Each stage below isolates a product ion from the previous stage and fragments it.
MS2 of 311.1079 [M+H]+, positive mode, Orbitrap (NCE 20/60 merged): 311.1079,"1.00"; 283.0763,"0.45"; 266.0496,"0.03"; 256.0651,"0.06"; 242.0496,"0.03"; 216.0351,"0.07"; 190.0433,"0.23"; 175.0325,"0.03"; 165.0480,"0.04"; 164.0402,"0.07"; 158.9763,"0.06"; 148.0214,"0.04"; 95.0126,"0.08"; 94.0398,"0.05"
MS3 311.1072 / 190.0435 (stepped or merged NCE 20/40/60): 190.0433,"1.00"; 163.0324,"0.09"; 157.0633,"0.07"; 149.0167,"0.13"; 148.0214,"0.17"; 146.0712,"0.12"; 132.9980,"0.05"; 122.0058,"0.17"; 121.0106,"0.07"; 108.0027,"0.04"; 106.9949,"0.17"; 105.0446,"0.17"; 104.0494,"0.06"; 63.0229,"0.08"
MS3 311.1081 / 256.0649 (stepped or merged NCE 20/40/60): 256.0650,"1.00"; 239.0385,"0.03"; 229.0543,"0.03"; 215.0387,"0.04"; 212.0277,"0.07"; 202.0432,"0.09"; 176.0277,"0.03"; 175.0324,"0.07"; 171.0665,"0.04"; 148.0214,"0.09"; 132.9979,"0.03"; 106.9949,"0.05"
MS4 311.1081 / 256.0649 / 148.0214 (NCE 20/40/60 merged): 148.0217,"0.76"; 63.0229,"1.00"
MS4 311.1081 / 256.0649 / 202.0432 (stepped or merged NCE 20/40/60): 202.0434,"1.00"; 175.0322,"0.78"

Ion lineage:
C15H15N6S+, minus C3H5N gives C12H10N5S+, minus C4H4N4 gives C8H6NS+
C15H15N6S+, minus C3H5N gives C12H10N5S+, minus C2H2N2 gives C10H8N3S+
Q: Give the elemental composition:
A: C15H14N6S
Q: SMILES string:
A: c12ncnc(Nc3ccc4sc(C)nc4c3)c1ncn2CC
